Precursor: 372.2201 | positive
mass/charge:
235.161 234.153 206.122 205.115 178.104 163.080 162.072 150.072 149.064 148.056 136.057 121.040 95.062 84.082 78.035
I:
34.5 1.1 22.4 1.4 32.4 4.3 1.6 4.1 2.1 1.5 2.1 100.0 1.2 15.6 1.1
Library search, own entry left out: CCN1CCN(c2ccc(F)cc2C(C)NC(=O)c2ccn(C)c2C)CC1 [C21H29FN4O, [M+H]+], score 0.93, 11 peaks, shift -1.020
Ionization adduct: [M+H]+
What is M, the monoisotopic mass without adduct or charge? 371.2121
So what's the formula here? C20H26FN5O
In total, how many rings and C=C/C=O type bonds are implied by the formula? 10
Compound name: 3-{1-[2-(4-ethylpiperazin-1-yl)-5-fluorophenyl]ethyl}-1-(pyridin-3-yl)urea
Can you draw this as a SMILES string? CCN1CCN(c2ccc(F)cc2C(C)NC(=O)Nc2cccnc2)CC1
Instrument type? Bruker timsTOF Pro 2
CE: 40 eV
CCS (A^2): 187.8
